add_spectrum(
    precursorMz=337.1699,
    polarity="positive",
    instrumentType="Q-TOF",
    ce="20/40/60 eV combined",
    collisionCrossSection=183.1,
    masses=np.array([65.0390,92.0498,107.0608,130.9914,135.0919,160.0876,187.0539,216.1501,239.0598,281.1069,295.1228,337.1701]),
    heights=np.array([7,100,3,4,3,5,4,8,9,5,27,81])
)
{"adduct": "[M+H]+", "fragments": "295.1228 C13H19N4O2S+, 281.1069 C12H17N4O2S+, 239.0598 C9H11N4O2S+, 130.9914 C3H3N2O2S+, 92.0498 C6H6N+", "formula": "C16H24N4O2S", "rdbe": "7", "groups": "sulfonamide, pyridine, imidazole", "smiles": "CCC(C)n1cnc(S(=O)(=O)N(Cc2cccnc2)C(C)C)c1"}
